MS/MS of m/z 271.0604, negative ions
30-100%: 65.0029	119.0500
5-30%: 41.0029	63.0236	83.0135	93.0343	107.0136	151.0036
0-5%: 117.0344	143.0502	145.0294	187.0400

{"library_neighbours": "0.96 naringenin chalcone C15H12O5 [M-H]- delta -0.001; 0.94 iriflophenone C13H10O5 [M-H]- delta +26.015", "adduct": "[M-H]-", "candidate_formulas": "C10H21ClO2S2 (+1.9 ppm), C16H13FOS (+2.1 ppm), C13H14F2O2S (-2.1 ppm), C9H5FN10 (-2.2 ppm), C15H12O5 (-2.9 ppm); 17 CHNOPSFCl formulas within 5 ppm", "formula": "C15H12O5", "fragments": "119.0500 C8H7O-; 107.0136 C6H3O2-; 63.0236 C5H3-", "rdbe": "10", "class": "Phenylpropanoids and polyketides > Flavonoids > Flavans", "np_class": "Shikimates and Phenylpropanoids; Flavonoids; Flavanones", "groups": "ketone, phenol, benzene ring", "smiles": "c12cc(O)cc(O)c1C(=O)CC(c1ccc(O)cc1)O2", "name": "naringenin", "reported_from": "Solanum lycopersicum, Prunus persica, Prunus avium, Helichrysum arenarium, among others", "instrument": "Orbitrap ID-X", "collision_energy": "NCE 60%"}
